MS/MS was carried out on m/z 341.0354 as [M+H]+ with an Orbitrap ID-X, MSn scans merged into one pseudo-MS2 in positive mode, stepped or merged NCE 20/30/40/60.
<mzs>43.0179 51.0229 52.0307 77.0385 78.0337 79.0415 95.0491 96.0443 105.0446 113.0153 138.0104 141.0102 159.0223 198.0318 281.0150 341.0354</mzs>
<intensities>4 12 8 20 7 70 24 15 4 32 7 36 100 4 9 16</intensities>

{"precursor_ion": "C14H14ClN2O4S+", "fragments": "281.0150 C12H10ClN2O2S+, 159.0223 C5H7N2O2S+, 138.0104 C7H5ClN+, 113.0153 C6H6Cl+, 79.0415 C5H5N+, 78.0337 C5H4N+, 77.0385 C6H5+, 43.0179 C2H3O+", "neutral_losses": "C2H4O2 (acetic acid) to 281.0150", "formula": "C14H13ClN2O4S", "smiles": "O=C(O)CC(NS(=O)(=O)c1cccnc1)c1cccc(Cl)c1"}
